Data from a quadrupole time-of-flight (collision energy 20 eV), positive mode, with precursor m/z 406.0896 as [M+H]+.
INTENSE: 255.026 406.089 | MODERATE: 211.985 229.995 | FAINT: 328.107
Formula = C18H19N3O4S2
Precursor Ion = C18H20N3O4S2+
Fragments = 211.985 C8H6NO2S2+
Smiles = c1ccc(OC)cc1NC(=O)CN(C)S(=O)(=O)c1ccc2nc(C)sc2c1
